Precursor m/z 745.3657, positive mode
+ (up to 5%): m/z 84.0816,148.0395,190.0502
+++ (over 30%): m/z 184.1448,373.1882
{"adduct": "[2M+H]+", "neutral_mass": "372.1798", "formula": "C19H24N4O4", "fragments": "190.0502 C10H8NO3+, 184.1448 C9H18N3O+", "smiles": "O=C1Nc2ccccc2OC1CC(=O)N1CCC(N2CCCNC2=O)CC1", "name": "2-{2-oxo-2-[4-(2-oxo-1,3-diazinan-1-yl)piperidin-1-yl]ethyl}-3,4-dihydro-2H-1,4-benzoxazin-3-one", "instrument": "Bruker timsTOF Pro 2", "collision_energy": "20/40/60 eV combined", "ccs": "244.0"}
